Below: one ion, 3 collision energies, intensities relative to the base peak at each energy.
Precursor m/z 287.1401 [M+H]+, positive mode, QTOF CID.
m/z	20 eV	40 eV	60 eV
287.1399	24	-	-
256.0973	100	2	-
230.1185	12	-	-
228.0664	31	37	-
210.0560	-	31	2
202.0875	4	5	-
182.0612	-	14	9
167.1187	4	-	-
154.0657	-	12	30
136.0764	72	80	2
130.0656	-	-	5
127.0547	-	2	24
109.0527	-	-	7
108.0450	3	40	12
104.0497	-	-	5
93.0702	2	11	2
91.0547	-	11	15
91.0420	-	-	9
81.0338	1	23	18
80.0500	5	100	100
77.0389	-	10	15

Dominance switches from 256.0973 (C15H14NO3+) to 80.0500 (C5H6N+) across the collision energy range.
Major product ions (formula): 256.0973 C15H14NO3+, 230.1185 C14H16NO2+, 228.0664 C13H10NO3+, 210.0560 C13H8NO2+, 182.0612 C12H8NO+, 154.0657 C11H8N+, 136.0764 C8H10NO+, 108.0450 C6H6NO+. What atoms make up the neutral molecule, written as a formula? C16H18N2O3. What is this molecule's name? 2-[(6-ethoxypyridin-2-yl)methoxy]-N-methylbenzamide. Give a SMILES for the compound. c1(COc2ccccc2C(=O)NC)cccc(OCC)n1.
